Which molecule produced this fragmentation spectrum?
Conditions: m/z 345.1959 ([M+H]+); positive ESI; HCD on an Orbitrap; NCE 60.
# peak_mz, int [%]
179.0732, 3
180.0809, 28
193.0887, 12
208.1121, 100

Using [M+H]+, the arithmetic 345.1959 - 1.0073 gives 344.1886 Da for M.
Formula: C23H24N2O, -0.7 ppm, RDBE 13 (one of 19 candidates at 5 ppm).
Main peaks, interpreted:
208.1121 C15H14N+, loss of C8H11NO
193.0887 C14H11N+, loss of C9H14NO
180.0809 C13H10N+, loss of C10H15NO
Name: HLCL-61; Formula: C23H24N2O; SMILES: c1(CNCc2ccccc2OC)ccc2c(c1)c1ccccc1n2CC
